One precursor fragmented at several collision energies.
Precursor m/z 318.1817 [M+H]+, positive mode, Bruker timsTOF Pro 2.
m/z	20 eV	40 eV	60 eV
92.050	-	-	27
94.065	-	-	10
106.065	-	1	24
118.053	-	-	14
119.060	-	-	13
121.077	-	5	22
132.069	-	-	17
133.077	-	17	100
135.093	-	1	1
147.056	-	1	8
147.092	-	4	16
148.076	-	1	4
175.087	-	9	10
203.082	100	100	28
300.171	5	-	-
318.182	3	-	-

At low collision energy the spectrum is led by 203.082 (C11H11N2O2+); at high energy, 133.077 (C8H9N2+) takes over.
Question: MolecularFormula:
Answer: C17H23N3O3
Question: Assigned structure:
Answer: CN1CCC(=O)Nc2cc(C(=O)NCC3CCCC3O)ccc21
Question: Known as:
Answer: N-{[(1S,2R)-2-hydroxycyclopentyl]methyl}-1-methyl-4-oxo-2,3,4,5-tetrahydro-1H-1,5-benzodiazepine-7-carboxamide
